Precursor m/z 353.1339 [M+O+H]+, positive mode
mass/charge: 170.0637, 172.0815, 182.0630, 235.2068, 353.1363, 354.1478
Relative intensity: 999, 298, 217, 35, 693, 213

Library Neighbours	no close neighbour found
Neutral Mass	336.1330
Formula	C17H24N2OS2
Smiles	CC(C)Cc1ncc(CN2CC(CO)C(c3ccsc3)C2)s1
Name	[(3S,4R)-1-{[2-(2-methylpropyl)-1,3-thiazol-5-yl]methyl}-4-(thiophen-3-yl)pyrrolidin-3-yl]methanol
Instrument	Bruker timsTOF Pro 2
Collision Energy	20 eV
